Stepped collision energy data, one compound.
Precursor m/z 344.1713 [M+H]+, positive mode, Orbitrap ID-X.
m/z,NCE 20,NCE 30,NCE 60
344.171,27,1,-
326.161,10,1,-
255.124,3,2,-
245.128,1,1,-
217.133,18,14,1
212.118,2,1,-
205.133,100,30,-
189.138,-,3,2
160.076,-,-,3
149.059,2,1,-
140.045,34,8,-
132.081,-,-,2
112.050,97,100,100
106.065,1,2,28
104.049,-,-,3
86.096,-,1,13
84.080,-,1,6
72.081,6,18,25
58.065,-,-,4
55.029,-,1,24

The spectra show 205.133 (C12H17N2O+) as the strongest signal at low energy, with 112.050 (C4H6N3O+) taking its place at high energy.
{"fragments": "326.161 C17H20N5O2+, 217.133 C13H17N2O+, 205.133 C12H17N2O+, 140.045 C5H6N3O2+, 112.050 C4H6N3O+, 106.065 C7H8N+, 86.096 C5H12N+, 72.081 C4H10N+", "formula": "C17H21N5O3", "smiles": "CCN(C(=O)Cn1ncn(C)c1=O)C1CCN(c2ccccc2)C1=O"}
